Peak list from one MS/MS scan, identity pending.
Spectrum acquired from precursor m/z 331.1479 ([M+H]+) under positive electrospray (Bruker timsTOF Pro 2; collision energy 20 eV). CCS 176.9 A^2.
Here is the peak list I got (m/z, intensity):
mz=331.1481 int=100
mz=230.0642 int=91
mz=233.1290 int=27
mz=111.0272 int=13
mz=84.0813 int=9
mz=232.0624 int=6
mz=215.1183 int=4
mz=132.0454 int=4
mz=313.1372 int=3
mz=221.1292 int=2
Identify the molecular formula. C18H22N2O2S
Best-matching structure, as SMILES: Cc1ccc(CNc2cccc(C(=O)N3CCCC(O)C3)c2)s1
